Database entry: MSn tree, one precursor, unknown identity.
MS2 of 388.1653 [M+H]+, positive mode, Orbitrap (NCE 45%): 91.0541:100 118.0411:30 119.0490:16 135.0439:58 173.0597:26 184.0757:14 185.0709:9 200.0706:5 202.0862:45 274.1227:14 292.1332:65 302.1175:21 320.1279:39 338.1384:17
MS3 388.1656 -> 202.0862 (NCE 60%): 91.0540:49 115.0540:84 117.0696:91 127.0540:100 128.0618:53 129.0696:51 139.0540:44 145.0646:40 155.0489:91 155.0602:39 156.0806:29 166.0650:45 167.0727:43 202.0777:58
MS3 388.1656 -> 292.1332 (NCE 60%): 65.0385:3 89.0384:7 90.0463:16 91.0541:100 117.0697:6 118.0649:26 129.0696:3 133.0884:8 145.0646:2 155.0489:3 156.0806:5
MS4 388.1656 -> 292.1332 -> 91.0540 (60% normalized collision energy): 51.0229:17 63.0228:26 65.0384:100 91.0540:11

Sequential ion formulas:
C23H22N3O3+ -(C11H10N2O)-> C12H12NO2+
C23H22N3O3+ -(C4H4N2O)-> C19H18NO2+ -(C12H11NO2)-> C7H7+
{"formula": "C23H21N3O3", "smiles": "O=C1OC2(CCCN(C(=O)c3ccc(Cn4ccnc4)cc3)C2)c2ccccc21"}
